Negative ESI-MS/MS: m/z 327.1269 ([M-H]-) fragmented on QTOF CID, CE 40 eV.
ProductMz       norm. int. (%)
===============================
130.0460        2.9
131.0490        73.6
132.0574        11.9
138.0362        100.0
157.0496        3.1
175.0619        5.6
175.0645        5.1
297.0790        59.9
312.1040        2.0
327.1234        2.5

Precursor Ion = C17H16FN4O2-
Fragments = 297.0790 C15H10FN4O2-, 175.0619 C8H7N4O-, 131.0490 C9H7O-
Formula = C17H17FN4O2
Smiles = O=C(NC(C)c1ccc(OC)c(F)c1)c1cnc2[nH]c(C)nc2c1
Name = N-[1-(3-fluoro-4-methoxyphenyl)ethyl]-2-methyl-3H-imidazo[4,5-b]pyridine-6-carboxamide
